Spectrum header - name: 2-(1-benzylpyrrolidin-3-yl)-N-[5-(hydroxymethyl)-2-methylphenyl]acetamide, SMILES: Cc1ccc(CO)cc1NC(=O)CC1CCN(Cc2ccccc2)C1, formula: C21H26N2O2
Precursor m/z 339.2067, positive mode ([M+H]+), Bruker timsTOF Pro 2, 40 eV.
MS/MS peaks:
91.0550 (100.0)(C7H7+) 112.0765 (3.7)(C6H10NO+) 120.0817 (3.3)(C8H10N+) 158.0969 (2.8)(C11H12N+) 185.1206 (6.4)(C13H15N+) 202.1236 (11.5)(C13H16NO+)
Ion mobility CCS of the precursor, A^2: 189.8
